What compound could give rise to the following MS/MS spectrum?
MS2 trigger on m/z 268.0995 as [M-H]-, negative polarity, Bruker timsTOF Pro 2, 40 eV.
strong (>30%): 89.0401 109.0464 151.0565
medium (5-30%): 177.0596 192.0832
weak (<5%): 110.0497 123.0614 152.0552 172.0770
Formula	C13H16FNO4
Smiles	COCC(C)(NC(=O)c1cc(C)cc(F)c1)C(=O)O
